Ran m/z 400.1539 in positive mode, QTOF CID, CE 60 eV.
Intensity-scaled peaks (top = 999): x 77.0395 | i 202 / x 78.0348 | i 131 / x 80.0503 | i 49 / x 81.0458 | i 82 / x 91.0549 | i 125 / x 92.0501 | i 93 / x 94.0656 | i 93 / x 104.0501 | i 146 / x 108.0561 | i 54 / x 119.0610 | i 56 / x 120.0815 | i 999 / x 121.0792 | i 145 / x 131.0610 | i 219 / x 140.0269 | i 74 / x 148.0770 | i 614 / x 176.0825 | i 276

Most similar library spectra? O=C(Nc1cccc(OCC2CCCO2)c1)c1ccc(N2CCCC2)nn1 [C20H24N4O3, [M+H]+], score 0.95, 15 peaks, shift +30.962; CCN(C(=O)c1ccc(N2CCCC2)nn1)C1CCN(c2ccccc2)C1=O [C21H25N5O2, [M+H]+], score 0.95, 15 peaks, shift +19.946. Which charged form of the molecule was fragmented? [M+H]+. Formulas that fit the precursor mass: C20H22ClN5O2 (+1.1 ppm), C20H24F3NO2S (-3.4 ppm), C19H27FNO3PS (+8.3 ppm); 118 CHNOPSFCl formulas within 10 ppm. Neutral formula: C20H22ClN5O2. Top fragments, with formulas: 176.0825 C9H10N3O+; 148.0770 C9H10NO+; 131.0610 C8H7N2+; 120.0815 C8H10N+; 104.0501 C7H6N+; 92.0501 C6H6N+; 78.0348 C5H4N+; 77.0395 C6H5+. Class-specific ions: 77.0395 = phenyl. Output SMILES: CN(C(=O)c1ccc(N2CCCC2)nn1)C1CCN(c2ccccc2Cl)C1=O.
